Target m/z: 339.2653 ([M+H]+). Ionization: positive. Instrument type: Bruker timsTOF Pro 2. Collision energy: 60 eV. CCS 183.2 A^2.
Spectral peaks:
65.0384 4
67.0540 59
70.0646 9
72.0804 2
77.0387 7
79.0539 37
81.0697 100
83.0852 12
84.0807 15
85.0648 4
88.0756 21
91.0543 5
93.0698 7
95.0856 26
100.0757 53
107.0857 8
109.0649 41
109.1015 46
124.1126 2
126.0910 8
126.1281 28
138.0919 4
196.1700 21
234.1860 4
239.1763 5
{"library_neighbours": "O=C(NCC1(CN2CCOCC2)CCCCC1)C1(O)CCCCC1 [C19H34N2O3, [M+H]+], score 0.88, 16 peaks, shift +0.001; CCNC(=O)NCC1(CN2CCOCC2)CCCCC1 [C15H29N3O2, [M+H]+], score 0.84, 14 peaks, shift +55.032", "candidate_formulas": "C19H34N2O3 (+3.2 ppm), C17H31FN6 (-4.1 ppm), C12H31FN8O2 (+7.8 ppm), C24H34O (-8.7 ppm); 13 CHNOPSFCl formulas within 10 ppm", "formula": "C19H34N2O3", "fragments": "100.0757 C5H10NO+, 81.0697 C6H9+, 67.0540 C5H7+", "groups": "amide, alcohol, tertiary amine, morpholine", "smiles": "O=C(CC1(O)CCCC1)NCC1(CN2CCOCC2)CCCCC1", "name": "2-(1-hydroxycyclopentyl)-N-({1-[(morpholin-4-yl)methyl]cyclohexyl}methyl)acetamide"}
